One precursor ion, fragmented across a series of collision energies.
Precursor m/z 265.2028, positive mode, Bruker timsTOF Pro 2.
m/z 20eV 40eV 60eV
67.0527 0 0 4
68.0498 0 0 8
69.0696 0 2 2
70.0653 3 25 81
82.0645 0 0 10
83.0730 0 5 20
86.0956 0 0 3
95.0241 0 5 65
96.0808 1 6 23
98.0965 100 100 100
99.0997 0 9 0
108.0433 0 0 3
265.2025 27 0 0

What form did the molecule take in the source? [M+H]+. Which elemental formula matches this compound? C14H24N4O. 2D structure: CC(C)CN(C(=O)c1cc[nH]n1)C1CCN(C)CC1.
